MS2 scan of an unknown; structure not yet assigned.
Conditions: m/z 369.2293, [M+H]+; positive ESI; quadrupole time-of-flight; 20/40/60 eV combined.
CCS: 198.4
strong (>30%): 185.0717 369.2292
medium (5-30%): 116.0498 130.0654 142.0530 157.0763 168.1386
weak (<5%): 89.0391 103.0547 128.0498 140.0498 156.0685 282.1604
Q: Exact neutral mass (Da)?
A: 368.2212
Q: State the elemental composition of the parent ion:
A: C21H29N4O2+
Q: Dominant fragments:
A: 282.1604 C17H20N3O+, 185.0717 C11H9N2O+, 168.1386 C10H18NO+, 157.0763 C10H9N2+, 156.0685 C10H8N2+, 142.0530 C9H6N2+, 130.0654 C9H8N+, 116.0498 C8H6N+
Q: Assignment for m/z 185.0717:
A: C11H9N2O+
Q: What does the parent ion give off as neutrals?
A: C4H9NO (morpholine) to 282.1604
Q: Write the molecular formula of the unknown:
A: C21H28N4O2
Q: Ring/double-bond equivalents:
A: 10
Q: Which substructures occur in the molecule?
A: amide, tertiary amine, benzene ring, morpholine, pyrazole
Q: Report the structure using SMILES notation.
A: N(C(=O)c1cccc(-c2cnn(C)c2)c1)C1CC(N2CCOCC2)C1(C)C
Q: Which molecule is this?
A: N-[2,2-dimethyl-3-(morpholin-4-yl)cyclobutyl]-3-(1-methyl-1H-pyrazol-4-yl)benzamide
